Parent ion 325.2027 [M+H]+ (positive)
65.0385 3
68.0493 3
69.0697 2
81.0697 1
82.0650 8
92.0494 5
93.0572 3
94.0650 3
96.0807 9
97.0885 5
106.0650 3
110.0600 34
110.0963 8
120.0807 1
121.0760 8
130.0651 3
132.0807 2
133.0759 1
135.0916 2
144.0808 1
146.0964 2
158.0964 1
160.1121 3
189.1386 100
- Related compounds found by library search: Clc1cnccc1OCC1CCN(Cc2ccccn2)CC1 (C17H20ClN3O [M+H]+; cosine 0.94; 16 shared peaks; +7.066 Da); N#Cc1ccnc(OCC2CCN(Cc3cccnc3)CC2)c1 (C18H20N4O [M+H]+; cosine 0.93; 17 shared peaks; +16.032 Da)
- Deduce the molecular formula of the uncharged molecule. C19H24N4O
- Assign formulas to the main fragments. 189.1386 C12H17N2+, 110.0963 C7H12N+, 110.0600 C6H8NO+, 96.0807 C6H10N+, 82.0650 C5H8N+
- SMILES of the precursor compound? c1ccc(CN2CCC(COc3ccc(C4CC4)nn3)CC2)nc1
- Instrument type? Orbitrap ID-X
- CE: NCE 60
